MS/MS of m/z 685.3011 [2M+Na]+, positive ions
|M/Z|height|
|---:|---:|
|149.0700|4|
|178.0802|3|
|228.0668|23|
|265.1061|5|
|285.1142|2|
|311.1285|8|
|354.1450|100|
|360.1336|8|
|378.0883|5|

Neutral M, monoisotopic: 331.1557. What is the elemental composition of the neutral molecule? C15H18FN7O. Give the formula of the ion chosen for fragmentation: C30H36F2N14NaO2+. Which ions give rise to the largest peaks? 354.1450 C15H18FN7NaO+. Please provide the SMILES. Cc1nnnn1-c1cc(NCc2noc(CC(C)C)n2)ccc1F. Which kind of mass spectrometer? Bruker timsTOF Pro 2. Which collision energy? 40 eV. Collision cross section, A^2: 250.9.
